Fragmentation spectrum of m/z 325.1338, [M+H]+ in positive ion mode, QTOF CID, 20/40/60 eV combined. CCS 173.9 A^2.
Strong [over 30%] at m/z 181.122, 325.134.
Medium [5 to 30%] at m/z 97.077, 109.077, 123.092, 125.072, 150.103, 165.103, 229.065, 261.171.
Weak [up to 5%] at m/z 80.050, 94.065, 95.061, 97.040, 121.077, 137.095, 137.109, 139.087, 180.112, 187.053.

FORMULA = C14H20N4O3S
SMILES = CCn1cc(C2CN(S(=O)(=O)CC3(C#N)CC3)CCO2)cn1
NAME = 1-({[2-(1-ethyl-1H-pyrazol-4-yl)morpholin-4-yl]sulfonyl}methyl)cyclopropane-1-carbonitrile
